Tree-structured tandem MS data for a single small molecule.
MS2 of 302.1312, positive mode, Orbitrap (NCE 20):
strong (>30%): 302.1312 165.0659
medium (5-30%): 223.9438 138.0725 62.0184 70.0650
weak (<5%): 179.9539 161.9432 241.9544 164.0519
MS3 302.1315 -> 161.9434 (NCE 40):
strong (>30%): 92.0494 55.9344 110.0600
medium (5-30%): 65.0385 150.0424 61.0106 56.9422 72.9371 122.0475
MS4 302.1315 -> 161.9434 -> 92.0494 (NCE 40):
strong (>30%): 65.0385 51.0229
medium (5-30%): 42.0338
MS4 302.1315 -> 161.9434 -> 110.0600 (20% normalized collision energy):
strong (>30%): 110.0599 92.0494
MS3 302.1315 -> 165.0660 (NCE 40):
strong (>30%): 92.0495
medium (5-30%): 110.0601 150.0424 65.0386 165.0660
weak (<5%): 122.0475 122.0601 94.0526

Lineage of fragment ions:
C13H18F2N3O3+ -(C5H9F2NO)-> C8H9N2O2+
Adduct	[M+H]+
Formula	C13H17F2N3O3
Smiles	COc1ccc(C)nc1NC(=O)N1CCC(OC(F)F)C1
Name	(3R)-3-(difluoromethoxy)-N-(3-methoxy-6-methylpyridin-2-yl)pyrrolidine-1-carboxamide
